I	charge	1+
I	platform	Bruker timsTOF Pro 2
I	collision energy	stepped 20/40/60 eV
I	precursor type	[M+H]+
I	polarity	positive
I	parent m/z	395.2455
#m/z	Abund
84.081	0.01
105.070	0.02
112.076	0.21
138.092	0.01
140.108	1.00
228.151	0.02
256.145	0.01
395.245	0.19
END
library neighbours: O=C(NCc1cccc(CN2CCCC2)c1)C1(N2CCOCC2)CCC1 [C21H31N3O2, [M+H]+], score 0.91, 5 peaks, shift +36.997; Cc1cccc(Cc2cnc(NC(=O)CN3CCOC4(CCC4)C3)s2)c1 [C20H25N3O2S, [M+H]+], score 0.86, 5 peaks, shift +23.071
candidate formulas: C17H36Cl2N6 (+0.9 ppm), C23H30N4O2 (+3.4 ppm), C20H40ClO3P (-5.4 ppm); 46 CHNOPSFCl formulas within 10 ppm
formula: C23H30N4O2
fragments: 140.108 C8H14NO+; 112.076 C6H10NO+
smiles: c12ncn(CCc3ccccc3)c1CCN(C(=O)C1(N3CCOCC3)CCC1)C2
